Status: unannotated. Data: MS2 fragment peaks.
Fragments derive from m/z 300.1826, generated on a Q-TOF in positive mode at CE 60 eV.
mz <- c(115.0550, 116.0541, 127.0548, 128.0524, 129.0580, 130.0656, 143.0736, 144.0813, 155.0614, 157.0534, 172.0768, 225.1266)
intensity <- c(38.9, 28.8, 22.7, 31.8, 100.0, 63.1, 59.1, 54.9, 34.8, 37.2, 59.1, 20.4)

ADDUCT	[M+H]+
NEUTRAL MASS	299.1746
PRECURSOR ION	C16H22N5O+
FRAGMENTS	155.0614 C10H7N2+
FORMULA	C16H21N5O
RDBE	9
SMILES	CCc1ccccc1-n1cc(C(=O)N(C)C2CN(C)C2)nn1
NAME	1-(2-ethylphenyl)-N-methyl-N-(1-methylazetidin-3-yl)-1H-1,2,3-triazole-4-carboxamide
